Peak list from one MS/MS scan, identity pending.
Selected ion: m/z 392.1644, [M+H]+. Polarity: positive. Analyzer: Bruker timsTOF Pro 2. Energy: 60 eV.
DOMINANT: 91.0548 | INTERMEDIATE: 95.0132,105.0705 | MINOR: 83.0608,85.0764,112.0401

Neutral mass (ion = [M+H]+): 392.1644 - 1.0073 = 391.1571 Da.
106 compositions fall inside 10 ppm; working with C19H25N3O4S (+1.4 ppm; RDBE 9).
Explaining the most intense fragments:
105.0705 C8H9+, loss of C11H17N3O4S
95.0132 C5H3O2+, loss of C14H23N3O2S
85.0764 C4H9N2+, loss of C15H17NO4S
The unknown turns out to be 5-{[4-(2-methyl-2-phenylpropyl)piperazin-1-yl]sulfonyl}furan-2-carboxamide; its formula is C19H25N3O4S and its SMILES is CC(C)(CN1CCN(S(=O)(=O)c2ccc(C(N)=O)o2)CC1)c1ccccc1.
